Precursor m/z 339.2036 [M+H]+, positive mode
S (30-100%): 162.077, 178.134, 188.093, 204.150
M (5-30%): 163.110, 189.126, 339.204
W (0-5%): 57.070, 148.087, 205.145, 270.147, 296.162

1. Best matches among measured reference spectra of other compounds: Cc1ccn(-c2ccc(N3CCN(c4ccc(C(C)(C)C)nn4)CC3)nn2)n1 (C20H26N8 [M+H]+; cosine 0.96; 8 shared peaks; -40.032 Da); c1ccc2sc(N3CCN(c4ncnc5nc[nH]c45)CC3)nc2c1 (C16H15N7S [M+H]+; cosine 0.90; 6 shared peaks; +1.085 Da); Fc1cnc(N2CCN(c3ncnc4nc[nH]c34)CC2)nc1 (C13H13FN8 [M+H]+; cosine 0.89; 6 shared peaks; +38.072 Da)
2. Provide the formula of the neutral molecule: C17H22N8
3. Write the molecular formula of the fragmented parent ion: C17H23N8+
4. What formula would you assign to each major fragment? 204.150 C12H18N3+, 188.093 C9H10N5+, 178.134 C10H16N3+, 163.110 C9H13N3+, 162.077 C7H8N5+
5. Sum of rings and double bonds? 11
6. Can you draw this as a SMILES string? n1cnc2[nH]ncc2c1N1CCN(c2ccc(C(C)(C)C)nn2)CC1
7. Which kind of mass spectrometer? Orbitrap ID-X
8. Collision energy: NCE 45%
